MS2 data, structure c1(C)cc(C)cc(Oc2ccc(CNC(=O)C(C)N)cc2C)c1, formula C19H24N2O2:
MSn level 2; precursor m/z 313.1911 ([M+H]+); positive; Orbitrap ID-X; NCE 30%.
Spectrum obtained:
* 225.128 -> 100 C16H17O+;
* 240.043 -> 6;
* 197.133 -> 3 C15H17+
